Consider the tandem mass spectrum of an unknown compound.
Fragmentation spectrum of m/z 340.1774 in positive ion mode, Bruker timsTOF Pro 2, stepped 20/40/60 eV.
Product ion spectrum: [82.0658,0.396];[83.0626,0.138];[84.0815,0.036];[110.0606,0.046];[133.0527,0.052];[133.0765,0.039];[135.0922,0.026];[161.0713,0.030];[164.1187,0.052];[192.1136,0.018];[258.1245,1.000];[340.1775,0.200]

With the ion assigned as [M+H]+, the free molecule has mass 340.1774 - 1.0073 = 339.1701.
With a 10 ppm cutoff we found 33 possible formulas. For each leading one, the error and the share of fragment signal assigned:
C10H23ClFN9O +0.9 ppm, 83%
C9H23FN9O2P +1.4 ppm, 89%
C18H21N5O2 +1.8 ppm, 92%
C10H25N7O4S +3.7 ppm, 81%
C13H22ClN9 +4.3 ppm, 85%
Chosen: C18H21N5O2. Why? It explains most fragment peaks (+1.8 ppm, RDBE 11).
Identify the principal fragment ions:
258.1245 C14H16N3O2+, loss of C4H6N2
164.1187 C9H14N3+, loss of C9H8N2O2
133.0765 C8H9N2+, loss of C10H13N3O2
133.0527 C6H5N4+, loss of C12H17NO2
110.0606 C6H8NO+, loss of C12H14N4O
84.0815 C5H10N+, loss of C13H12N4O2
83.0626 C4H7N2+, loss of C14H15N3O2
82.0658 C5H8N+, loss of C13H14N4O2
Substructures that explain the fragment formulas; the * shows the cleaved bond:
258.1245 *C1CCCN1CC(=O)N1CC(=O)Nc2ccccc21
164.1187 *CN1CCCC1c1nccn1C
133.0765 *CCCC(*)c1nccn1C
110.0606 *C(=O)CN1CCCC1*
Identified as Cn1ccnc1C1CCCN1CC(=O)N1CC(=O)Nc2ccccc21 (molecular formula C18H21N5O2).
